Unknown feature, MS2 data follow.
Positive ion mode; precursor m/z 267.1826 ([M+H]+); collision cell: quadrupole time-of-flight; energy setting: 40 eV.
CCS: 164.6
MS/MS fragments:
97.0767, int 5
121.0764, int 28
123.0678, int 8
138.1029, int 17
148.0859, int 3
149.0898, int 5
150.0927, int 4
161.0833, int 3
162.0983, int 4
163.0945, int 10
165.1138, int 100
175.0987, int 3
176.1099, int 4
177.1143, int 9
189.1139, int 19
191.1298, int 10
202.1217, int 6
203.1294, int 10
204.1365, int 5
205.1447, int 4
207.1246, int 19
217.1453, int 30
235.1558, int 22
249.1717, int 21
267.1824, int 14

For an [M+H]+ ion, the uncharged species has mass 267.1826 - 1.0073 = 266.1753 Da.
We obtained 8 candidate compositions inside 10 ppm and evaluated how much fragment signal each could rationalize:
C13H22N4O2 +3.9 ppm, 67%
C8H23ClN8 +7.1 ppm, 6%
C8H20F2N8 -9.7 ppm, 21%
Discriminating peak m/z 235.1558: C13H22N4O2 explains as C12H19N4O+; C8H20F2N8 has no candidate.
Fragment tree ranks C13H22N4O2 first (+3.9 ppm, RDBE 5).
Taking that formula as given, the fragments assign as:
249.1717 C13H21N4O+, loss of water (H2O)
235.1558 C12H19N4O+, loss of methanol (CH4O)
217.1453 C12H17N4+, loss of CH6O2
207.1246 C10H15N4O+, loss of C3H8O
203.1294 C11H15N4+, loss of C2H8O2
191.1298 C10H15N4+, loss of C3H8O2
189.1139 C10H13N4+, loss of C3H10O2
165.1138 C8H13N4+, loss of C5H10O2
138.1029 C7H12N3+, loss of C6H11NO2
The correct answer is 4-methoxy-2-{[6-(pyrrolidin-1-yl)pyrimidin-4-yl]amino}butan-1-ol, C13H22N4O2, SMILES C1CCN(c2cc(NC(CO)CCOC)ncn2)C1.
